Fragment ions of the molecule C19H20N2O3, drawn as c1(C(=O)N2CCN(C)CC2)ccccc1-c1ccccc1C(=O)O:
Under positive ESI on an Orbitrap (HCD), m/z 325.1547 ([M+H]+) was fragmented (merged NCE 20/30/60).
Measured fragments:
> 98.0836 = 9 (C5H10N2+)
> 127.0864 = 36 (C6H11N2O+)
> 152.0618 = 7 (C12H8+)
> 153.0695 = 44 (C12H9+)
> 181.0647 = 95 (C13H9O+)
> 225.0547 = 10 (C14H9O3+)
> 307.1443 = 100 (C19H19N2O2+)
> 325.1539 = 11 (C19H21N2O3+)
